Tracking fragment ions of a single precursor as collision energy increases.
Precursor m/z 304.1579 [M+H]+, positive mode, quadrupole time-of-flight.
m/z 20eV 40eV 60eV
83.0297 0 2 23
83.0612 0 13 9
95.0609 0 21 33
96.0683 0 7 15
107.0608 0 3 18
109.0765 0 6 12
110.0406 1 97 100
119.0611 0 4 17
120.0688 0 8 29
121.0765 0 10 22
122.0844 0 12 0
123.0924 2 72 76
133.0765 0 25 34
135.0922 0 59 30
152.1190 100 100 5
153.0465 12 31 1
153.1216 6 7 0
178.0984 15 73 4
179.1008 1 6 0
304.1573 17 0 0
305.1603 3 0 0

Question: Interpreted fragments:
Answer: 178.0984 C9H12N3O+; 153.0465 C7H6FN2O+; 135.0922 C8H11N2+; 133.0765 C8H9N2+; 121.0765 C7H9N2+; 110.0406 C6H5FN+; 109.0765 C6H9N2+; 107.0608 C6H7N2+
Question: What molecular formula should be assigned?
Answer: C15H18FN5O
Question: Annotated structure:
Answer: Cn1ccnc1C1CCN(C(=O)NCc2ncccc2F)C1
